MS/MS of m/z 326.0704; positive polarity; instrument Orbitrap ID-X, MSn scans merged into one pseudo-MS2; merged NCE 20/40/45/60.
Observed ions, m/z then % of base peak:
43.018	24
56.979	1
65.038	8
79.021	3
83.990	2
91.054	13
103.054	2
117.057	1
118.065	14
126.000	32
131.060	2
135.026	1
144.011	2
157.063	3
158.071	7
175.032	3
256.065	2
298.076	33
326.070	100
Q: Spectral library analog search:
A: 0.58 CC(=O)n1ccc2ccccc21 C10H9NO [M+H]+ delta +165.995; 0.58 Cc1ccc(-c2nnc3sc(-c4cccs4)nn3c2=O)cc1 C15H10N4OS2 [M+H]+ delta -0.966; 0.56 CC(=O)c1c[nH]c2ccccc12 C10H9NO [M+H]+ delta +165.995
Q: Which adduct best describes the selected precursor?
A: [M+H]+
Q: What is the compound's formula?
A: C15H11N5O2S
Q: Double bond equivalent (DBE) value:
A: 13
Q: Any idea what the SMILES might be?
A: Cc1ccc(-c2nnc3sc(-c4cc(C)on4)nn3c2=O)cc1
